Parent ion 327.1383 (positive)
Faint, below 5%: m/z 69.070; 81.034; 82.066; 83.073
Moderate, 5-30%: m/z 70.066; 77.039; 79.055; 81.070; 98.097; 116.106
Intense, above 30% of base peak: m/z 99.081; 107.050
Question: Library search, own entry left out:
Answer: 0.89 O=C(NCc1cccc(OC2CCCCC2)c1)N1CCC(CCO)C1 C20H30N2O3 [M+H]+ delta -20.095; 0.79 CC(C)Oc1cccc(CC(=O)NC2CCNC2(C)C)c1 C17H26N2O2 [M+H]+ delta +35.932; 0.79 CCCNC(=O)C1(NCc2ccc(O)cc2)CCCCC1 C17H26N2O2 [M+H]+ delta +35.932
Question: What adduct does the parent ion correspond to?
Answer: [M+H]+
Question: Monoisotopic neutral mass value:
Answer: 326.1300
Question: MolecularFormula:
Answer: C15H22N2O4S
Question: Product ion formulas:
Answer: 116.106 C6H14NO+; 107.050 C7H7O+; 99.081 C6H11O+; 98.097 C6H12N+; 81.070 C6H9+; 79.055 C6H7+; 77.039 C6H5+; 70.066 C4H8N+
Question: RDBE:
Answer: 6
Question: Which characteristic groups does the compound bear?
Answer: sulfone, urea, benzene ring
Question: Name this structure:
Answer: 1-[(4-methanesulfonylphenyl)methyl]-3-[1-(oxolan-2-yl)ethyl]urea
Question: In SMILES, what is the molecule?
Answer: CC(NC(=O)NCc1ccc(S(C)(=O)=O)cc1)C1CCCO1
Question: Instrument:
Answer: Bruker timsTOF Pro 2
Question: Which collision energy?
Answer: 60 eV
Question: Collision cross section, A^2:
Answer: 177.2
